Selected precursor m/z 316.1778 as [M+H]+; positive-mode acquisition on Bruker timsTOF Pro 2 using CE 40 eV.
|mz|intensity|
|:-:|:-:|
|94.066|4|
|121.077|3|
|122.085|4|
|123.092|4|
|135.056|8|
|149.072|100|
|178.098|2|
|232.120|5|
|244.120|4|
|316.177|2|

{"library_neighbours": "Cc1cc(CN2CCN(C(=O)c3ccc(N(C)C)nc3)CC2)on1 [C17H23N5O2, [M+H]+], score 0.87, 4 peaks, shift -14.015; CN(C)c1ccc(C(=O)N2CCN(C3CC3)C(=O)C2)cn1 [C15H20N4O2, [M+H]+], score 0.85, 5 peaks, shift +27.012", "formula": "C16H21N5O2", "rdbe": "9", "smiles": "CN(C)c1ccc(C(=O)Nc2cnn(CC3CCCO3)c2)cn1"}
